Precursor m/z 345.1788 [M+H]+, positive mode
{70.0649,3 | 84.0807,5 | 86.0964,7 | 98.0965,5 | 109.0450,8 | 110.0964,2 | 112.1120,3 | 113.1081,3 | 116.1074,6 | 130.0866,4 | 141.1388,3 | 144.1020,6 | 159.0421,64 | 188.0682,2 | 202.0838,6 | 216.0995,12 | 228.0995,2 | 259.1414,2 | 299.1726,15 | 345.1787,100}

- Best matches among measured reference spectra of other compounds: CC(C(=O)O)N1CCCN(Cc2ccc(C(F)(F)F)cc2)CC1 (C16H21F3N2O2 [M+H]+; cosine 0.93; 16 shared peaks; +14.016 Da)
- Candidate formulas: C17H23F3N2O2 (+1.0 ppm), C15H28N4OS2 (+3.1 ppm), C16H28ClF3O2 (-4.3 ppm), C19H24N2O4 (-6.1 ppm), C14H27F3N2O2S (-8.7 ppm); 50 CHNOPSFCl formulas within 10 ppm
- What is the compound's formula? C17H23F3N2O2
- Note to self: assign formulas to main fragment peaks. 299.1726 C16H22F3N2+, 216.0995 C11H13F3N+, 202.0838 C10H11F3N+, 159.0421 C8H6F3+, 144.1020 C7H14NO2+, 116.1074 C6H14NO+, 109.0450 C7H6F+, 86.0964 C5H12N+
- Molecular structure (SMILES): CCC(C(=O)O)N1CCCN(Cc2ccc(C(F)(F)F)cc2)CC1
- Title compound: 2-(4-{[4-(trifluoromethyl)phenyl]methyl}-1,4-diazepan-1-yl)butanoic acid
- Which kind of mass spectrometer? Bruker timsTOF Pro 2
- CE: stepped 20/40/60 eV
- Collision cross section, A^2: 176.4
